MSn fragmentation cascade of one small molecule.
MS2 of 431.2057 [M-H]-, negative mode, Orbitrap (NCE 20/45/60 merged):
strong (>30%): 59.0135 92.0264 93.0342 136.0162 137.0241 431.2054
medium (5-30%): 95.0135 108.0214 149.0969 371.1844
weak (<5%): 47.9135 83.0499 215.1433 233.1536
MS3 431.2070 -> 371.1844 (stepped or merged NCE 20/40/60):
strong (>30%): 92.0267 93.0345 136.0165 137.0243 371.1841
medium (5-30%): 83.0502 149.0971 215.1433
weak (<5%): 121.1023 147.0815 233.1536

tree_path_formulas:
C24H31O7- -(C2H4O2)-> C22H27O5-
1. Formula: C24H32O7
2. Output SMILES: CC(=O)OC1CC(O)(C(C)C)C2C(OC(=O)c3ccc(O)cc3)CC3(C)OC3CC12C
